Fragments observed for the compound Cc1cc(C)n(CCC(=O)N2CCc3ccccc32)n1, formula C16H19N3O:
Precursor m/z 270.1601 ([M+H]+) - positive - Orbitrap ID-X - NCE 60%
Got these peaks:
Big peaks | 55.0176 [C3H3O+]; 97.0758 [C5H9N2+]; 120.0806 [C8H10N+]
Mid-size peaks | 118.0649 [C8H8N+]; 128.0493 [C9H6N+]; 132.0806 [C9H10N+]; 146.0599 [C9H8NO+]; 174.0915 [C11H12NO+]
